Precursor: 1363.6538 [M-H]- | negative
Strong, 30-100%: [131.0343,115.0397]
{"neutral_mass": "1364.6612", "formula": "C65H104O30", "rdbe": "14", "class": "Lipids and lipid-like molecules > Prenol lipids > Terpene glycosides", "smiles": "C(C)CC=CC(=O)OC1CC(C)(C)CC2C13C(O)CC1(C)C4(C)CCC5C(C)(C)C(OC6OC(C(=O)O)C(O)C(OC7OC(CO)C(O)C(O)C7OC7OC(C)C(O)C(O)C7OC7OCC(O)(CO)C7O)C6OC6OC(CO)C(O)C(O)C6O)CCC5(C)C4CCC21OC3O", "instrument": "Orbitrap ID-X", "collision_energy": "stepped or merged NCE 20/45/60"}
